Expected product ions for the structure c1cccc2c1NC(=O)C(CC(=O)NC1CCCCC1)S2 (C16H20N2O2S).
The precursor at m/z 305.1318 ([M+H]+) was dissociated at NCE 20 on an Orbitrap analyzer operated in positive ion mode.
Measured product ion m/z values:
# large, 30-100%
100.112	206.027
# medium, 5-30%
164.016	305.132
